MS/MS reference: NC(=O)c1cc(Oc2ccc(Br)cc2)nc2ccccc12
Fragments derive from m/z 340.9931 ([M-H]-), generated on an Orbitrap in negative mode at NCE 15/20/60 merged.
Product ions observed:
strong (>30%): 41.998 [CNO-]
medium (5-30%): 78.918 [Br-] 170.944 [C6H4BrO-] 236.994 340.991 [C16H10BrN2O2-]
